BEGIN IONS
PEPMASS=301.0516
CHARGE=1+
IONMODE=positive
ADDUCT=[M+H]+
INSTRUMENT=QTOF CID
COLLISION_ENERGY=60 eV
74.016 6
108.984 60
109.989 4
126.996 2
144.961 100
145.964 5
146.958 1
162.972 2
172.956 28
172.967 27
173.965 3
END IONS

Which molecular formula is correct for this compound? C13H14Cl2N2O2. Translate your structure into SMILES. Clc1cccc(C(=O)NCC2CCCC(=O)N2)c1Cl.
